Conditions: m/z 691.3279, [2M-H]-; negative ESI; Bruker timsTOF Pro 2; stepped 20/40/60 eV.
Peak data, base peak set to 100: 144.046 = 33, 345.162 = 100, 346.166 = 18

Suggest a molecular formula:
C22H22N2O2
List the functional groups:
amide; benzene ring; pyridine
Predicted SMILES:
O=C(NC1CCCC(c2ccccc2)C1)c1cc2ccccc2c(=O)[nH]1
